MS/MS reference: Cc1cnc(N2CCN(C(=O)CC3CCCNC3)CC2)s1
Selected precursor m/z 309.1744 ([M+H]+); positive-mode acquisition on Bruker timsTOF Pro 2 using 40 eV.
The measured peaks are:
M/Z | norm. int.
--- | ---
80.050 | 3.8
81.071 | 2.8
82.066 | 3.0
83.050 | 7.1
84.081 | 3.8
98.097 | 3.0
108.082 | 9.9
109.066 | 5.4
115.033 | 2.4
126.092 | 100.0
141.049 | 19.9
167.065 | 3.0
184.091 | 61.6
CCS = 177.8
